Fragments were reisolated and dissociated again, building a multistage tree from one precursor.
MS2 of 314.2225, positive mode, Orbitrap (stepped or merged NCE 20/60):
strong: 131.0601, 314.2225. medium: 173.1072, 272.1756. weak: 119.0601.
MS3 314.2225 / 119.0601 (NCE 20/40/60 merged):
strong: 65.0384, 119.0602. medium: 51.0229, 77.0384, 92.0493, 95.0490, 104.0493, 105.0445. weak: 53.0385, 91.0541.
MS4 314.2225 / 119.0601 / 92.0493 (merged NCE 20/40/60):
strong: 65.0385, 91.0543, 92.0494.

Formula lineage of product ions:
C19H28N3O+, minus C12H21NO gives C7H7N2+, minus CHN gives C6H6N+
Adduct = [M+H]+
Formula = C19H27N3O
Smiles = CCCn1cnc2cc(CNC(=O)CCC3CCCC3)ccc21
Name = 3-CYCLOPENTYL-N-[(1-PROPYL-1H-1,3-BENZODIAZOL-5-YL)METHYL]PROPANAMIDE
